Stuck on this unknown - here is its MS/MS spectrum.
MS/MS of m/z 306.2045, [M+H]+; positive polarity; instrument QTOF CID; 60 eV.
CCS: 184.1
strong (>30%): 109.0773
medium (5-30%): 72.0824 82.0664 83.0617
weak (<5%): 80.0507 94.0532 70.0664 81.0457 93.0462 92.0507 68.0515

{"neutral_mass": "305.1964", "fragments": "109.0773 C6H9N2+; 83.0617 C4H7N2+; 72.0824 C4H10N+", "formula": "C14H23N7O", "groups": "tertiary amine; urea; pyrazole", "smiles": "CC(NC(=O)Nc1cnn(CCN(C)C)c1)c1cnn(C)c1"}
